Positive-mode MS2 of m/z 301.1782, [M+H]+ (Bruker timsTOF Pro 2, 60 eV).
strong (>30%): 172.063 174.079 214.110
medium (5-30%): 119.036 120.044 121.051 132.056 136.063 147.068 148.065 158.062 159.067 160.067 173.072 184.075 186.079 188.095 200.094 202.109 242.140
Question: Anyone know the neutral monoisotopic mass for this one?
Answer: 300.1699
Question: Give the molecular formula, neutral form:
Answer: C15H20N6O
Question: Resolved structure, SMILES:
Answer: NC(=O)CC1CCCCN1c1ncnc2c1ncn2C1CC1
